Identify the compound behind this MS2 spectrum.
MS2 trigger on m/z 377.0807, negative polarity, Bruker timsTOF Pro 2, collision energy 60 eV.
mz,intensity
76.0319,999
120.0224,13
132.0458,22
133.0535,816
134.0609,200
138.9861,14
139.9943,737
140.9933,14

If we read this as [M+HCOO]-, the neutral should be 377.0807 - 44.9982 = 332.0825 Da.
88 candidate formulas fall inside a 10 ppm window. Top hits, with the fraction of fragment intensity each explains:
C9H11ClF2N10 +0.1 ppm, 100%
C13H14F2N2O6 +1.5 ppm, 100%
C16H16N2O4S -1.7 ppm, 100%
C17H17FN2S2 +2.3 ppm, 100%
C14H10F2N6O2 -2.5 ppm, 100%
Coverage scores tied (C16H16N2O4S, C9H11ClF2N10); formula set to C16H16N2O4S (-1.7 ppm, RDBE 10).
Fragment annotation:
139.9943 C6H4O2S-, loss of C11H13N2O4
134.0609 C8H8NO-, loss of C9H9NO5S
133.0535 C8H7NO-, loss of C9H10NO5S
76.0319 C6H4-, loss of C11H13N2O6S
With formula C16H16N2O4S, the structure that explains the spectrum is CNC(=O)c1ccc(S(=O)(=O)N2CCOc3ccccc32)cc1.
